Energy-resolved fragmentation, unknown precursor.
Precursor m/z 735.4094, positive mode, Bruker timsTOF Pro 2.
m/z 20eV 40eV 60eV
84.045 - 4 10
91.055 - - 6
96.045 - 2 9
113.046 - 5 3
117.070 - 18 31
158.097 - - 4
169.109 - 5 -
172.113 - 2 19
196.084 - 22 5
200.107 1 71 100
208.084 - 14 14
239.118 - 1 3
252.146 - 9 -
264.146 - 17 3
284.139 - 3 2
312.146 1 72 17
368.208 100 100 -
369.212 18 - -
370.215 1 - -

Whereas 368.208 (C20H26N5O2+) is the most intense fragment under gentle conditions, 200.107 (C13H14NO+) prevails under harsh ones.
{"adduct": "[2M+H]+", "formula": "C20H25N5O2", "smiles": "CC(C)(C)n1cc(C(=O)NC2CC(=O)N(C3CC3c3ccccc3)C2)nn1", "name": "1-tert-butyl-N-[5-oxo-1-(2-phenylcyclopropyl)pyrrolidin-3-yl]-1H-1,2,3-triazole-4-carboxamide"}
